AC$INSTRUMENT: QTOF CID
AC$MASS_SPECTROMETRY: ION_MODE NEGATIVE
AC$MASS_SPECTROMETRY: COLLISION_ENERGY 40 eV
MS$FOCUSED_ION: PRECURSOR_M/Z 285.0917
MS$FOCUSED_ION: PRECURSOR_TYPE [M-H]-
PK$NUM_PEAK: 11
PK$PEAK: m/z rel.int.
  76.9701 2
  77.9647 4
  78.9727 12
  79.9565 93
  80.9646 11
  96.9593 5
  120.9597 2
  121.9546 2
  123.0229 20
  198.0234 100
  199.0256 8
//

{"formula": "C12H18N2O4S", "smiles": "Cc1ccc(C(CC(=O)O)NS(=O)(=O)N(C)C)cc1", "name": "3-[(dimethylsulfamoyl)amino]-3-(4-methylphenyl)propanoic acid"}
